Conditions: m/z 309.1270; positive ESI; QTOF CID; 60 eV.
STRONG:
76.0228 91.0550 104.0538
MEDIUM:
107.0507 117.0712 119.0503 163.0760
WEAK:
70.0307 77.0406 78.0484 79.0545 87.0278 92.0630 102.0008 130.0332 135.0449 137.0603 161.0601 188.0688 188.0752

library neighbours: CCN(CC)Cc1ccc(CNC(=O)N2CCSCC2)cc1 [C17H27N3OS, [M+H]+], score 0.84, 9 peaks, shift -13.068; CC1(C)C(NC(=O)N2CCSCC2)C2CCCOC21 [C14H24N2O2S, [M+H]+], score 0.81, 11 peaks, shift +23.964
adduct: [M+H]+
candidate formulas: C15H20N2O3S (+0.8 ppm), C16H21O4P (+6.4 ppm), C11H22ClN4O2P (+9.2 ppm); 42 CHNOPSFCl formulas within 10 ppm
formula: C15H20N2O3S
fragments: 163.0760 C10H11O2+; 119.0503 C8H7O+; 104.0538 C4H10NS+; 91.0550 C7H7+; 76.0228 C2H6NS+
smiles: O=C(NCCc1ccc2c(c1)OCCO2)N1CCSCC1
name: N-[2-(2,3-dihydro-1,4-benzodioxin-6-yl)ethyl]thiomorpholine-4-carboxamide
